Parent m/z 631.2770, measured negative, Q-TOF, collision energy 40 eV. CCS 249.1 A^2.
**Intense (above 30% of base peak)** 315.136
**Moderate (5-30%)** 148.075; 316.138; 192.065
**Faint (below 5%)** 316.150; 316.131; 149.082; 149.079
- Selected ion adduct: [2M-H]-
- MolecularFormula: C17H20N2O4
- Please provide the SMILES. Cc1noc(C)c1C(C)NC(=O)CCc1ccc(C(=O)O)cc1
